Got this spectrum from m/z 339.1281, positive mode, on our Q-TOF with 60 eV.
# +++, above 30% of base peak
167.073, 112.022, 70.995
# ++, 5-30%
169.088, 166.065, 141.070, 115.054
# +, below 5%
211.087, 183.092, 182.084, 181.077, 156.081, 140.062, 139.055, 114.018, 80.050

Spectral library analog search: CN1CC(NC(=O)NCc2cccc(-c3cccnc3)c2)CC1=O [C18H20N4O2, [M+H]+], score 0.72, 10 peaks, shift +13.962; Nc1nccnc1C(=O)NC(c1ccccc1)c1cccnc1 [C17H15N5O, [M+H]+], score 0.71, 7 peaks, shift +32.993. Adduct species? [M+H]+. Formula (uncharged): C18H18N4OS. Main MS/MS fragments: 169.088 C12H11N+, 167.073 C12H9N+, 166.065 C12H8N+, 112.022 C5H6NS+, 80.050 C5H6N+. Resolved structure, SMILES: s1cc(CNC(=O)NC(c2ccccc2)c2ccncc2)nc1C.
